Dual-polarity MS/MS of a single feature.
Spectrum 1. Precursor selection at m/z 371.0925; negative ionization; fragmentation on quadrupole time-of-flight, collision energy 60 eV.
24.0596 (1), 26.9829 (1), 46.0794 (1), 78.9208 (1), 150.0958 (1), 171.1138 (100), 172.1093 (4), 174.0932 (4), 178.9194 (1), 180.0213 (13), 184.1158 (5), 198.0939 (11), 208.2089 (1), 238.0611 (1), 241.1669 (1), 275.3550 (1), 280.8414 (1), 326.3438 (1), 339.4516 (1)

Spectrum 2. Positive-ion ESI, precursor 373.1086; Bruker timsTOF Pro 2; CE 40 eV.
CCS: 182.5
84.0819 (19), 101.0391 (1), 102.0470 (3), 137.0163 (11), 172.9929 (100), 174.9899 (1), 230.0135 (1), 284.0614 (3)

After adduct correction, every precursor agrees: 372.0998 from 371.0925 as [M-H]-, 372.1013 from 373.1086 as [M+H]+.
1. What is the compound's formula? C17H22Cl2N2O3
2. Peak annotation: from the [M+H]+ precursor, 172.9929 C8H7Cl2+; 137.0163 C8H6Cl+; 102.0470 C8H6+; 84.0819 C5H10N+
3. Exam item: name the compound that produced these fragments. 2-({1-[2-(2,6-dichlorophenyl)propanoyl]piperidin-4-yl}(methyl)amino)acetic acid
4. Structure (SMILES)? CC(C(=O)N1CCC(N(C)CC(=O)O)CC1)c1c(Cl)cccc1Cl
